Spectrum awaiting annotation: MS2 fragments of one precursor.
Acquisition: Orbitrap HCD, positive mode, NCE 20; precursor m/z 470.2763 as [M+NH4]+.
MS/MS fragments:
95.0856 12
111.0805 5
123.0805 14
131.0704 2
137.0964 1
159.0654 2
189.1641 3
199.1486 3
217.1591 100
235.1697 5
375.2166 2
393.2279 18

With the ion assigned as [M+NH4]+, the free molecule has mass 470.2763 - 18.0338 = 452.2425.
Exam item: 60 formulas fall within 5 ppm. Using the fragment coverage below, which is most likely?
C25H32N4O4 +0.3 ppm, 89%
C25H40O3S2 +1.3 ppm, 98%
C20H33ClN8O2 +2.2 ppm, 97%
C19H33N8O3P +2.5 ppm, 98%
C24H36O8 +3.2 ppm, 99%
Assigning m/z 159.0654 as C7H11O4+ works for C24H36O8; the same peak has no subformula in C25H40O3S2.
Top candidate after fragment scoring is C24H36O8 at +3.2 ppm with RDBE 7.
Fragment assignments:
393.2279 C22H33O6+, loss of C2H7NO2
235.1697 C15H23O2+, loss of C9H17NO6
217.1591 C15H21O+, loss of C9H19NO7
123.0805 C8H11O+, loss of C16H29NO7
95.0856 C7H11+, loss of C17H29NO8
Rough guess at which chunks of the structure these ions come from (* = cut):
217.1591 *C1CCC2(C)CC(=O)C(=C(C)C)CC2C1(*)C
NP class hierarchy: Terpenoids; Sesquiterpenoids
Verdict: C1(=O)CC2(C)CCC(OC(=O)C(C)(O)C(C)OC(C)=O)C(C)(OC(C)=O)C2CC1=C(C)C (formula C24H36O8).
